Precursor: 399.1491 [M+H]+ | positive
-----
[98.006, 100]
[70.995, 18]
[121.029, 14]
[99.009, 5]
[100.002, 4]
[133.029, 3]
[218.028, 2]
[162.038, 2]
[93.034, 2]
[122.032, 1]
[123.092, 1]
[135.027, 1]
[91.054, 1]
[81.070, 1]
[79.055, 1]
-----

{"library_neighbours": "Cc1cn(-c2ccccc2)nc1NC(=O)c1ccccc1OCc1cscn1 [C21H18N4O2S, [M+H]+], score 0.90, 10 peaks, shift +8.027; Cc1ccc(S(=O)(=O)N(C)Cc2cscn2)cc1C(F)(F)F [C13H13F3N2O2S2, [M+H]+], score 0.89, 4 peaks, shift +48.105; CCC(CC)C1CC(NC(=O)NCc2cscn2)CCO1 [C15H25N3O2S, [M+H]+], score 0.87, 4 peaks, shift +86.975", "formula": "C20H22N4O3S", "fragments": "121.029 C7H5O2+, 98.006 C4H4NS+", "smiles": "C(=O)(NC1(c2noc(C)n2)CCCCC1)c1ccc(OCc2cscn2)cc1", "instrument": "Bruker timsTOF Pro 2", "collision_energy": "60 eV", "ccs": "200.7"}
